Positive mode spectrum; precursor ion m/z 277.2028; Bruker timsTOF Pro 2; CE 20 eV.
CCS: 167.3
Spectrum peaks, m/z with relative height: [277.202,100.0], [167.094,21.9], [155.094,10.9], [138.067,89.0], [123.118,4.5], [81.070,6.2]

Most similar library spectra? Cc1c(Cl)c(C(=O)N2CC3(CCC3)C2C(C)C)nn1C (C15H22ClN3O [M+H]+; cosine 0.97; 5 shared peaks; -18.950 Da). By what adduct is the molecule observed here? [M+H]+. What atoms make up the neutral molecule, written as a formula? C15H24N4O. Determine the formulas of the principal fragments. 167.094 C7H11N4O+; 155.094 C6H11N4O+; 138.067 C6H8N3O+; 123.118 C9H15+; 81.070 C6H9+. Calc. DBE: 6. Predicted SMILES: C1CCC(C2CCCN2C(=O)c2nn(CC)nc2C)C1. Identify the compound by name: 4-(2-cyclopentylpyrrolidine-1-carbonyl)-2-ethyl-5-methyl-2H-1,2,3-triazole.
